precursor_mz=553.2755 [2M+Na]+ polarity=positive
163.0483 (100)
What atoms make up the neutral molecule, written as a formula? C13H19N3O3
Tentative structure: Cc1cc(C(=O)N2CCCC(C)C2C(=O)O)nn1C
Instrument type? Bruker timsTOF Pro 2
Which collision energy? 60 eV
Collision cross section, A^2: 229.3
